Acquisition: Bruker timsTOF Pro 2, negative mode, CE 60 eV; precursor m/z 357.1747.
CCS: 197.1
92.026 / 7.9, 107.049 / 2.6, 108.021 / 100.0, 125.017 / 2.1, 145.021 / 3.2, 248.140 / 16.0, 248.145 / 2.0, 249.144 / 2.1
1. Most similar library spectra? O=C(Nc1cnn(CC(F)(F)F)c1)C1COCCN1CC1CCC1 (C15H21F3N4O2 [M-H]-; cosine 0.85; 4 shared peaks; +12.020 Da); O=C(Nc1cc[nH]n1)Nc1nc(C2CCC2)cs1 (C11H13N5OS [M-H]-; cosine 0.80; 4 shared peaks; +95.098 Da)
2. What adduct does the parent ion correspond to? [M-H]-
3. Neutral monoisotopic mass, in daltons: 358.1816
4. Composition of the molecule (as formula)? C16H24F2N4O3
5. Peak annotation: 248.140 C13H18N3O2-; 92.026 C4H2N3-
6. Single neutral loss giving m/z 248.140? C3H5F2NO
7. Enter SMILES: O=C(Nc1cnn(CC(F)F)c1)N1CCC(OCC2CCCO2)CC1
